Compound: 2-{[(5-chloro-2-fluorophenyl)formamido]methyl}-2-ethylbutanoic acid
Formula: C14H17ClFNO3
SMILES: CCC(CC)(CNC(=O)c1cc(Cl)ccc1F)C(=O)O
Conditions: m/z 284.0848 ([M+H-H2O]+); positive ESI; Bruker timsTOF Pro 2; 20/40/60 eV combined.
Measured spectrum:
- Major (>30%): 128.991 [C6H3ClF+], 156.986 [C7H3ClFO+]
- Moderate (5-30%): 108.984 [C6H2Cl+], 174.013 [C7H6ClFNO+], 186.013 [C8H6ClFNO+], 256.090 [C13H16ClFNO+]
- Minor (<5%): 83.086 [C6H11+], 239.009
CCS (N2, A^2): 165.4
